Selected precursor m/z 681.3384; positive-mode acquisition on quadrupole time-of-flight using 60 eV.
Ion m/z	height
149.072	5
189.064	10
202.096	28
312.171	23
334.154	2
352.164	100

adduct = [2M+Na]+
formula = C18H23N3O3
smiles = COc1ccc(C(CO)N(C)C(=O)c2cc3n(n2)CCCC3)cc1
